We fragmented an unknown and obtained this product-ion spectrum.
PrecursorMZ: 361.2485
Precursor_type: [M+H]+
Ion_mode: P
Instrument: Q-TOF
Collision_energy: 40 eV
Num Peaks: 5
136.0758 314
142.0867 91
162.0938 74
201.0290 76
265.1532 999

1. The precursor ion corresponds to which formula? C21H33N2O3+
2. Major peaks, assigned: 142.0867 C7H12NO2+, 136.0758 C8H10NO+
3. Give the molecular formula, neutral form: C21H32N2O3
4. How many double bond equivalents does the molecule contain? 7
5. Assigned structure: Cc1cccc(CC(=O)N2CC(C)C(C)(CNC(=O)OC(C)(C)C)C2)c1
